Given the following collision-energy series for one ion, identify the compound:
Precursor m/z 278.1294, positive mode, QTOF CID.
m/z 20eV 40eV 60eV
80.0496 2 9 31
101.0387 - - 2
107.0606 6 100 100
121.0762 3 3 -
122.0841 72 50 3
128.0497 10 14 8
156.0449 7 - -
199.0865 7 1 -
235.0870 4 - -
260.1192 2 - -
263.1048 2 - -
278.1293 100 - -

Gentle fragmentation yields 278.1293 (C17H16N3O+) as the main ion, while stronger fragmentation makes 107.0606 (C6H7N2+) the main ion.
adduct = [M+H]+
formula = C17H15N3O
smiles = c1(CN(C)C(=O)c2nccc3ccccc23)ccncc1
